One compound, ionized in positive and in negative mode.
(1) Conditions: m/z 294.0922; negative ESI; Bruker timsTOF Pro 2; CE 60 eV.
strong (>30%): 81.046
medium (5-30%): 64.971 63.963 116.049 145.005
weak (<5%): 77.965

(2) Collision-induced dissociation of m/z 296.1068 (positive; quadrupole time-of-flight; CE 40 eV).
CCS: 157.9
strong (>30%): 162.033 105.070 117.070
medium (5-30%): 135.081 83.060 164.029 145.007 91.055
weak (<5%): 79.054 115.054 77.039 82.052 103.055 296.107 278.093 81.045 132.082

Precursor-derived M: 295.0995 from 294.0922 as [M-H]-; 295.0995 from 296.1068 as [M+H]+.
What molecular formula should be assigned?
C13H17N3O3S
Major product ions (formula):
from the [M-H]- precursor, 81.046 C4H5N2-, 77.965 NO2S-, 64.971 HO2S-, 63.963 O2S-
Give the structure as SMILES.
Cn1cnc(S(=O)(=O)NCc2ccc(CCO)cc2)c1
